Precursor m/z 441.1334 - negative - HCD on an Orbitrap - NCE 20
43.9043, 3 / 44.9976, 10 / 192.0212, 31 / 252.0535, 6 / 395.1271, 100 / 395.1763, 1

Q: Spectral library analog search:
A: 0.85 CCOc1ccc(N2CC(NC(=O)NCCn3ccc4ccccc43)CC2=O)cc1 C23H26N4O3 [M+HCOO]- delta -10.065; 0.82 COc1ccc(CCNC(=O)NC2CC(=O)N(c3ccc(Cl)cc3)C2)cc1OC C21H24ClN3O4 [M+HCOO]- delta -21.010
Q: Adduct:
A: [M+HCOO]-
Q: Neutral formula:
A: C21H21ClN4O2
Q: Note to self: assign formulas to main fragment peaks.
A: 395.1271 C21H20ClN4O2-, 252.0535 C11H11ClN3O2-
Q: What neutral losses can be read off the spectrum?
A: CH2O2 (formic acid from the adduct) to 395.1271
Q: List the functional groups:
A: lactam, urea, benzene ring, indole, aryl chloride
Q: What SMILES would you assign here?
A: Cc1cc2cc(CNC(=O)NC3CC(=O)N(c4ccc(Cl)cc4)C3)ccc2[nH]1
